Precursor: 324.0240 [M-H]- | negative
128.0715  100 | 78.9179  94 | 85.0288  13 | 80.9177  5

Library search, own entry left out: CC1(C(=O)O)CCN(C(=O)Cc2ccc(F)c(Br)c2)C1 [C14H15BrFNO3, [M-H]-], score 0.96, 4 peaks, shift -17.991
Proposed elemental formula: C14H16BrNO3
Report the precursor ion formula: C14H15BrNO3-
Determine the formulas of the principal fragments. 128.0715 C6H10NO2-, 85.0288 C4H5O2-, 78.9179 Br-
Compound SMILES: CC1(C(=O)O)CCN(C(=O)Cc2ccccc2Br)C1
MS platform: Bruker timsTOF Pro 2
Collision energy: 60 eV
Collision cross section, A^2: 190.0
